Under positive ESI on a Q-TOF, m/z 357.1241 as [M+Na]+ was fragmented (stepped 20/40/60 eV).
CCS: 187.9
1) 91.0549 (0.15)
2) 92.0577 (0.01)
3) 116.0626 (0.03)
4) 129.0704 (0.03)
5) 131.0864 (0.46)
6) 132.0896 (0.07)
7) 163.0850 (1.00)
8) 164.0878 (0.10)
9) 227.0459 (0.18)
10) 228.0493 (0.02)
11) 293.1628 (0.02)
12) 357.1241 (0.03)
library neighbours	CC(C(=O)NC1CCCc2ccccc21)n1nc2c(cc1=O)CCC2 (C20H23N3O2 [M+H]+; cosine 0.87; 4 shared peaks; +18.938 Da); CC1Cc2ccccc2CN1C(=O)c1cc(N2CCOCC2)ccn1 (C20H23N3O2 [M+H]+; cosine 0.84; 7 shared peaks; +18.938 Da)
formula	C17H22N2O3S
diagnostic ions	91.0549 = benzyl/tropylium
smiles	CC(C)(C)c1nc(CS(=O)(=O)C2CCCc3ccccc32)no1
